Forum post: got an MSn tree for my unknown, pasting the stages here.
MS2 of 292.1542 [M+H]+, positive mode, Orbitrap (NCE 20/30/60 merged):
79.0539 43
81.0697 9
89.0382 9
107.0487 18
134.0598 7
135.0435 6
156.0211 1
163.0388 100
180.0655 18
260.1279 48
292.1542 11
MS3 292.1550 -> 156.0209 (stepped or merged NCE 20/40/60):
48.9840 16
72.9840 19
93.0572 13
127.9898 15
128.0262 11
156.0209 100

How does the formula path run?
C16H22NO4+ -(C6H18NO2)-> C10H4O2+
Molecular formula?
C16H21NO4
Assigned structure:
COC1CCCCC1NC(=O)c1cccc(CC(=O)O)c1
